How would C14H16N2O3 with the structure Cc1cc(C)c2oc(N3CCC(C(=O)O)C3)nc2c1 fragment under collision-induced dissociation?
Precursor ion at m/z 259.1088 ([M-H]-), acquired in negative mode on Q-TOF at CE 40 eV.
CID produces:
# >30%
160.064 [C9H8N2O-]	161.072 [C9H9N2O-]
# 5-30%
159.057 [C9H7N2O-]
# <5%
215.120 [C13H15N2O-]
